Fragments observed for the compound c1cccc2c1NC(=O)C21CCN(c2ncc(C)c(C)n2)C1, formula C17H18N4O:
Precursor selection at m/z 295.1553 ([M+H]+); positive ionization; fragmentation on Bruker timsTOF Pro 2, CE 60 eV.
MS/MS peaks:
s above 30% of base peak | 107.0610; 115.0547; 117.0578; 132.0449; 132.0813; 136.0874; 142.0655
